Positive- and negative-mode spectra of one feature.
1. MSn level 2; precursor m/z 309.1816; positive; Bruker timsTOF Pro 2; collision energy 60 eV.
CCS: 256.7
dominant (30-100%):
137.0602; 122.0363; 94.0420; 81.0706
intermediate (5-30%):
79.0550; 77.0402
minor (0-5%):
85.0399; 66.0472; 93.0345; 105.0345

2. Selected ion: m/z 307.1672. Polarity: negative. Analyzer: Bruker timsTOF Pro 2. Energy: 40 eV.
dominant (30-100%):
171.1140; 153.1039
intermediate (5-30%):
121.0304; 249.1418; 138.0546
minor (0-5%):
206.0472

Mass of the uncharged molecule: 308.1743 from 309.1816 as [M+H]+; 308.1745 from 307.1672 as [M-H]-.
Question: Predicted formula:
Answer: C16H24N2O4
Question: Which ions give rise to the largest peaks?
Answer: from the [M-H]- precursor, 171.1140 C8H15N2O2-; 153.1039 C8H13N2O-; 121.0304 C7H5O2-
Question: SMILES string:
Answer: COCC1(CNC(=O)NCc2ccc(O)c(OC)c2)CCC1
